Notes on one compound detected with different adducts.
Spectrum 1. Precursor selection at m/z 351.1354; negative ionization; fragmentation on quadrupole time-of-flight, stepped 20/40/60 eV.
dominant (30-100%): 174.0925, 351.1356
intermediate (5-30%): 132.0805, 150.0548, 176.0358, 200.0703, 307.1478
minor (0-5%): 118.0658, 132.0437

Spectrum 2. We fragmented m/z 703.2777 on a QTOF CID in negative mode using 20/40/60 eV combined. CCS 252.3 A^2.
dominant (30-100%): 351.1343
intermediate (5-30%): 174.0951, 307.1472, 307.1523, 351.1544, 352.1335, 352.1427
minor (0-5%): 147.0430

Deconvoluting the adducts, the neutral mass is 352.1427 from 351.1354 as [M-H]-; 352.1425 from 703.2777 as [2M-H]-.
1. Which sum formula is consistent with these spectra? C20H20N2O4
2. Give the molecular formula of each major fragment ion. from the [M-H]- precursor, 307.1478 C19H19N2O2-, 200.0703 C12H10NO2-, 174.0925 C11H12NO-, 150.0548 C8H8NO2-, 132.0805 C9H10N-
3. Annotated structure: Cc1ccc(C(=O)O)cc1NC(=O)Cc1ccc(N2CCCC2=O)cc1
